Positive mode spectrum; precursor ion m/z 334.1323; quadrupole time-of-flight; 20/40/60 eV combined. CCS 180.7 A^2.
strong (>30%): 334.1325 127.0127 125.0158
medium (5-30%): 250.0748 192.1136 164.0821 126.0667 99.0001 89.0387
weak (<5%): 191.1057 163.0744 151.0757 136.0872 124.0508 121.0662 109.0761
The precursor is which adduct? [M+H]+
What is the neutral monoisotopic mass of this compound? 333.1244
Which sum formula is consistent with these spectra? C17H20ClN3O2
2D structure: CN(CC1(CO)CC1)c1cncc(OCc2cccc(Cl)c2)n1
